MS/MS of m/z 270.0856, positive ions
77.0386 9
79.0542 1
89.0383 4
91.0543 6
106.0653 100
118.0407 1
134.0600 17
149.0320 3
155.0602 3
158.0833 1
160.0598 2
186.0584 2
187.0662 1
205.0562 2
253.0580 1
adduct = [M+H]+
formula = C12H10F3N3O
fragments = 134.0600 C8H8NO+, 106.0653 C7H8N+, 77.0386 C6H5+
diagnostic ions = 91.0543 = benzyl/tropylium; 77.0386 = phenyl
smiles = NC(=O)c1ccc(Cn2ccc(C(F)(F)F)n2)cc1
name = 4-{[3-(trifluoromethyl)-1H-pyrazol-1-yl]methyl}benzamide
instrument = Bruker timsTOF Pro 2
collision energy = 40 eV
ccs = 161.0
